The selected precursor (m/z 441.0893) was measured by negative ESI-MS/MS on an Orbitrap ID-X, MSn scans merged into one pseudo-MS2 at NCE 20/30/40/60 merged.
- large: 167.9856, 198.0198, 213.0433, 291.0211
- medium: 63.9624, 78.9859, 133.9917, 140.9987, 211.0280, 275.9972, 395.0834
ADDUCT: [M+HCOO]-
FORMULA: C18H21ClN2O4S
SMILES: S(C)(=O)(=O)N(CCc1ccccc1)CC(=O)Nc1ccc(OC)c(Cl)c1
